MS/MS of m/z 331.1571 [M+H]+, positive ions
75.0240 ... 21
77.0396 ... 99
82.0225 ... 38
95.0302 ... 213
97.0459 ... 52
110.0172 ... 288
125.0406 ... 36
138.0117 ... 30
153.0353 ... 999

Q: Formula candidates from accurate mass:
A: C10H19FN10S (-0.2 ppm), C17H19FN4O2 (+1.9 ppm), C9H26N6O3S2 (-2.9 ppm); 50 CHNOPSFCl formulas within 10 ppm
Q: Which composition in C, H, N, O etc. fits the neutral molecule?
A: C17H19FN4O2
Q: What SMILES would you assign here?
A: COc1ccc(C(=O)N2CCC(Nc3cccnn3)CC2)c(F)c1
Q: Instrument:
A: Bruker timsTOF Pro 2
Q: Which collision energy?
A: 60 eV
Q: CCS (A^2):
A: 173.9
